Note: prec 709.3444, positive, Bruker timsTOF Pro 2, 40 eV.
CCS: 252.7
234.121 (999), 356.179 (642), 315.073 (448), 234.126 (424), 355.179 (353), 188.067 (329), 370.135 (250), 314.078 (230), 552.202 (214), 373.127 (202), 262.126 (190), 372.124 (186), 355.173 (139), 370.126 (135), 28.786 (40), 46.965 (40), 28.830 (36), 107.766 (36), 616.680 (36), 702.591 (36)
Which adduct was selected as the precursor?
[2M+H]+
Neutral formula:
C19H22N4O3
Give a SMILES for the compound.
O=C(Nc1ccccc1)C(=O)N1CCCCC1c1nnc(C2CCC2)o1
